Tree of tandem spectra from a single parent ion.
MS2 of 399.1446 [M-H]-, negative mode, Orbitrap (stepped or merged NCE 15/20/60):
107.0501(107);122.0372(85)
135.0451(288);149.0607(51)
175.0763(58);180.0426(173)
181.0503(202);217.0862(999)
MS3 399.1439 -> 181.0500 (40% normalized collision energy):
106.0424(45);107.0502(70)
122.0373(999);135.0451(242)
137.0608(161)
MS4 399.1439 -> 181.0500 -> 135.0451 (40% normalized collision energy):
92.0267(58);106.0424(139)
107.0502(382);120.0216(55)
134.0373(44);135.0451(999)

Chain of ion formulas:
C22H23O7- -(C13H14O3)-> C9H9O4- -(CH2O2)-> C8H7O2-
Formula	C22H24O7
Name	Kasanosin C
Smiles	CC=CC1=CC2=C(CO1)C(=O)C(C)(OC(=O)c1c(C)cc(O)cc1OC)C(O)C2
